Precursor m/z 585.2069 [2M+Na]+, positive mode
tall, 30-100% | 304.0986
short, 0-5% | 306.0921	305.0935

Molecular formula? C14H19NO3S
Which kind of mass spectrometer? Bruker timsTOF Pro 2
Energy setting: 20 eV
Collision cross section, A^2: 236.2
